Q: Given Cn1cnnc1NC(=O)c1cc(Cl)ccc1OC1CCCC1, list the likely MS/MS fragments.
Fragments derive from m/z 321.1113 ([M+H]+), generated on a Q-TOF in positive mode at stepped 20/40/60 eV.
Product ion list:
99.000 (26, C5H4Cl+), 99.067 (84, C3H7N4+), 126.995 (22, C6H4ClO+), 154.990 (100, C7H4ClO2+), 205.042 (26, C12H10ClO+), 236.023 (15, C10H7ClN3O2+), 253.049 (84, C10H10ClN4O2+), 321.112 (35, C15H18ClN4O2+)
